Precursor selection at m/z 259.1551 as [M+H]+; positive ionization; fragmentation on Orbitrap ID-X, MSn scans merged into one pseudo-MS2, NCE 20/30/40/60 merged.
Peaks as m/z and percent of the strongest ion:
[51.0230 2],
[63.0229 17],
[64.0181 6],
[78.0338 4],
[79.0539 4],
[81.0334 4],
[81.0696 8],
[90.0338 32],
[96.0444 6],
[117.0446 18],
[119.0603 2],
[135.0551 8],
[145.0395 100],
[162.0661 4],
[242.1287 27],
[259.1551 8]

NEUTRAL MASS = 258.1481
FORMULA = C14H18N4O
FRAGMENTS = 242.1287 C14H16N3O+; 162.0661 C8H8N3O+; 145.0395 C8H5N2O+; 117.0446 C7H5N2+; 96.0444 C5H6NO+; 81.0696 C6H9+; 78.0338 C5H4N+; 64.0181 C4H2N+
SMILES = n12ccccc1c(C(=O)NC1CCC(N)CC1)cn2
